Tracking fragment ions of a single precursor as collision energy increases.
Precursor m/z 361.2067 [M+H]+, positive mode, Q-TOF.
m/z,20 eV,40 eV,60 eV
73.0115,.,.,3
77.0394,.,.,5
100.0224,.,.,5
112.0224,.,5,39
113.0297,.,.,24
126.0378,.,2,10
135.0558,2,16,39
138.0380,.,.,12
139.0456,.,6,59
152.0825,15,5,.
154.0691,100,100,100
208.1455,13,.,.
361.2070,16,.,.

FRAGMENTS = 208.1455 C11H18N3O+, 154.0691 C8H12NS+, 152.0825 C7H10N3O+, 139.0456 C7H9NS+, 138.0380 C7H8NS+, 135.0558 C7H7N2O+
FORMULA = C19H28N4OS
SMILES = CCC(C)(NC(=O)c1cc(C2CC2)n(C(C)(C)C)n1)c1nc(C)cs1
